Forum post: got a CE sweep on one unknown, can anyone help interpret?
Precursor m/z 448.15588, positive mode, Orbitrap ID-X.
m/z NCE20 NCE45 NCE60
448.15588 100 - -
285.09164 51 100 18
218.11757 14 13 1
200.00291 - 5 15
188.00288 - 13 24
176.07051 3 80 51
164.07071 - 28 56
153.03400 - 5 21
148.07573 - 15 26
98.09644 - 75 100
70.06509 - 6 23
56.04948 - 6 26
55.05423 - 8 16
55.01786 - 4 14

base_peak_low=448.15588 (C23H28Cl2N3O2+); base_peak_high=98.09644 (C6H12N+)
Adduct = [M+H]+
Fragments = 285.09164 C14H19Cl2N2+; 218.11757 C13H16NO2+; 200.00291 C9H8Cl2N+; 188.00288 C8H8Cl2N+; 176.07051 C10H10NO2+; 164.07071 C9H10NO2+; 148.07573 C9H10NO+; 98.09644 C6H12N+
Formula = C23H27Cl2N3O2
Class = Organoheterocyclic compounds > Diazinanes > Piperazines
Smiles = O=C1CCc2ccc(OCCCCN3CCN(c4cccc(Cl)c4Cl)CC3)cc2N1
Name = Aripiprazole
